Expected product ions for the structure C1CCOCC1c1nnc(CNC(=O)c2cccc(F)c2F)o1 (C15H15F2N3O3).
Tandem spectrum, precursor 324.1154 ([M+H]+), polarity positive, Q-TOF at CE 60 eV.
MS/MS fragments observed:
dominant (> 30 %) | 113.020 [C6H3F2+], 141.015 [C7H3F2O+]
minor (≤ 5 %) | 63.023, 93.014 [C6H2F+]
